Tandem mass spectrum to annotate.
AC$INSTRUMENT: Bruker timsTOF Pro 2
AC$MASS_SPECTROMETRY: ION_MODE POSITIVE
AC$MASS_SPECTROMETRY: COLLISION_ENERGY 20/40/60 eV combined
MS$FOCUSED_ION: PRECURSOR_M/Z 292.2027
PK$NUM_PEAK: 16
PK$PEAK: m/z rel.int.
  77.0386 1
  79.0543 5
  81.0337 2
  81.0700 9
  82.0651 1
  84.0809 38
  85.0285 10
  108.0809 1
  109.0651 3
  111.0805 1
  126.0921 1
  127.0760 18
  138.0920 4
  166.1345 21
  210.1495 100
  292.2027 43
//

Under [M+H]+, neutral M equals 292.2027 - 1.0073 = 291.1954 Da.
9 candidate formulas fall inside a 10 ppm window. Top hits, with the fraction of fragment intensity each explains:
C9H25N9S +0.2 ppm, 95%
C16H25N3O2 +2.6 ppm, 100%
C14H30NO3P -3.1 ppm, 46%
C11H26ClN7 +5.5 ppm, 69%
C9H22FN9O +7.9 ppm, 99%
The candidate C16H25N3O2 wins on explained fragment intensity; error +2.6 ppm, RDBE 6.
Key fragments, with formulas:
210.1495 C12H20NO2+, loss of C4H6N2
166.1345 C9H16N3+, loss of C7H10O2
138.0920 C8H12NO+, loss of C8H14N2O
127.0760 C7H11O2+, loss of C9H15N3
109.0651 C7H9O+, loss of C9H17N3O
85.0285 C4H5O2+, loss of C12H21N3
84.0809 C5H10N+, loss of C11H16N2O2
81.0700 C6H9+, loss of C10H17N3O2
79.0543 C6H7+, loss of C10H19N3O2
Each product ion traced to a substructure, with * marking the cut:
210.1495 *CC1CCCN1C(=O)CCC1CCCO1
166.1345 *N1CCCC1Cn1cc(C)cn1
138.0920 *CCC(=O)N1CCCC1C*
127.0760 *C(=O)CCC1CCCO1
Spectrum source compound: Cc1cnn(CC2CCCN2C(=O)CCC2CCCO2)c1, C16H25N3O2.
